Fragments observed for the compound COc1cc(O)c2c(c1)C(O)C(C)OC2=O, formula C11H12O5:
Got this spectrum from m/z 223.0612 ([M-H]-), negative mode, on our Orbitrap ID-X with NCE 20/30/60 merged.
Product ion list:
# MZ,Rel. Int.,assignment
108.0214,121,C6H4O2-
119.0137,23,C7H3O2-
120.0214,441,C7H4O2-
136.0163,67,C7H4O3-
163.0032,26,C8H3O4-
164.0112,575,C8H4O4-
179.0346,999,C9H7O4-
223.0603,542,C11H11O5-
